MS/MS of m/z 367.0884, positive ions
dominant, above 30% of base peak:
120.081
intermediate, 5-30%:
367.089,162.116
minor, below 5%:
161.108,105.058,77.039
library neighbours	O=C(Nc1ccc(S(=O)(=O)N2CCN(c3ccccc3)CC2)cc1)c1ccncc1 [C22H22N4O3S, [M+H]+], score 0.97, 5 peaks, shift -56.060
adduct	[M+H]+
neutral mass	366.0805
candidate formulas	C16H16F5O2P (+0.9 ppm), C17H19ClN2O3S (+1.7 ppm), C19H20Cl2O3 (+5.9 ppm), C12H16F6N2O2S (-7.0 ppm), C12H17ClF2N6OS (-8.2 ppm); 154 CHNOPSFCl formulas within 10 ppm
formula	C17H19ClN2O3S
fragments	162.116 C10H14N2+; 120.081 C8H10N+
smiles	COc1cc(S(=O)(=O)N2CCN(c3ccccc3)CC2)ccc1Cl
instrument	Bruker timsTOF Pro 2
collision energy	stepped 20/40/60 eV
ccs	184.7
